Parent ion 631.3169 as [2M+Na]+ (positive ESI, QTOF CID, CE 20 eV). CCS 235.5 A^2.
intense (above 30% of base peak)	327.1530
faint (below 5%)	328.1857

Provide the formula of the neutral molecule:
C14H20N6O2
